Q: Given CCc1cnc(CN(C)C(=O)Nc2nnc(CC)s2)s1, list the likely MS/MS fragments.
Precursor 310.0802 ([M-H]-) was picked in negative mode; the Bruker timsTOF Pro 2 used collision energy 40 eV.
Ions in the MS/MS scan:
88.0231; I=657 / 112.0224; I=1000 C5H6NS- / 189.0784; I=607 / 196.0548; I=668 C8H10N3OS- / 207.0320; I=204 / 208.0443; I=705 / 222.0601; I=201 / 223.0665; I=790
Ion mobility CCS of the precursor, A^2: 177.5
